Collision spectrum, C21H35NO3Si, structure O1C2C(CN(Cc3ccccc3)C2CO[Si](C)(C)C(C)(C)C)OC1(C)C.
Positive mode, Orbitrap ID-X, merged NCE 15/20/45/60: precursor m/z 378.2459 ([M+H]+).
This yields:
91.054:100 378.246:80 246.149:10 320.204:6 107.052:2 188.107:2
